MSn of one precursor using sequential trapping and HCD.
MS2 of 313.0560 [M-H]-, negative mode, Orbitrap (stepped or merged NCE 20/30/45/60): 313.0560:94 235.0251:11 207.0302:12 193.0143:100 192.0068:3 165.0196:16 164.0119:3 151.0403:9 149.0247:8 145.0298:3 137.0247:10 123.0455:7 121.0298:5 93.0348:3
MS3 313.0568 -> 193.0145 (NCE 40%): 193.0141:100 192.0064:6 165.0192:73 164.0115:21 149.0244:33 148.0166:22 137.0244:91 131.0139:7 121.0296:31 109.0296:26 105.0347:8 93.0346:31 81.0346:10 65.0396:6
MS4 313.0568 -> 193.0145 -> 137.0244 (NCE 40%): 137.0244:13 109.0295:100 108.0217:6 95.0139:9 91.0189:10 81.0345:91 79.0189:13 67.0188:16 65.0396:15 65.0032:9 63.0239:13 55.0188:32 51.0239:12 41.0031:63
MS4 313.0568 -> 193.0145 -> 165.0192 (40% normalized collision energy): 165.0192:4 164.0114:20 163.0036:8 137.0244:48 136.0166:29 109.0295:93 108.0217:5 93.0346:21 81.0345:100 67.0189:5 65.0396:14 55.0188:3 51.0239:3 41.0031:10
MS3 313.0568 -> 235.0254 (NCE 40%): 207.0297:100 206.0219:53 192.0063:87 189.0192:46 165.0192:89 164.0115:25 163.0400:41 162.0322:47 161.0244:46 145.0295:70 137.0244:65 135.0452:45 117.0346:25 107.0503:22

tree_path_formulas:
C13H13O9- -(C4H8O4)-> C9H5O5- -(C2O2)-> C7H5O3-
C13H13O9- -(C4H8O4)-> C9H5O5- -(CO)-> C8H5O4-
C13H13O9- -(C2H6O3)-> C11H7O6-
1. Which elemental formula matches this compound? C13H14O9
2. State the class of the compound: Benzenoids / Benzene and substituted derivatives
3. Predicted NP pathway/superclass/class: Shikimates and Phenylpropanoids > Coumarins > Isocoumarins
4. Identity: Norbergenin
5. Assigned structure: O=C1OC2C(OC(CO)C(O)C2O)c2c1cc(O)c(O)c2O
6. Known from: Ardisia japonica, Mallotus philippinensis, Mallotus japonicus and 1 more
